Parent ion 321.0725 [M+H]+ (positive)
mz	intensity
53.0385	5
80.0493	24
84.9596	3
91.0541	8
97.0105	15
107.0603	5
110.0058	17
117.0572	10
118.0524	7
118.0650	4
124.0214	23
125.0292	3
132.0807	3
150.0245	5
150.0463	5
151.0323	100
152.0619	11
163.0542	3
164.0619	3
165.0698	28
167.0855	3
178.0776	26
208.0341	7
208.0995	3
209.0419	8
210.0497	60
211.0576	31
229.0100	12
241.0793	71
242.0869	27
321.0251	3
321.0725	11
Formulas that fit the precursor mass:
C15H16N2O2S2 (-0.3 ppm), C11H19ClF2O4S (-2.6 ppm), C9H13ClF4N4O2 (-3.4 ppm), C10H16F4N2OS2 (+3.8 ppm), C10H11F3N6OS (-4.7 ppm); 44 CHNOPSFCl formulas within 5 ppm
What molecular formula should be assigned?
C15H16N2O2S2
Any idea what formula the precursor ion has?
C15H17N2O2S2+
Marker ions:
91.0541 = benzyl/tropylium
Moieties:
sulfonamide, benzene ring, thiophene
Predicted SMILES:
Cc1ccccc1C1CC(c2cccs2)=NN1S(C)(=O)=O
MS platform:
Orbitrap ID-X, MSn scans merged into one pseudo-MS2
Which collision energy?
NCE 20/30/40/60 merged
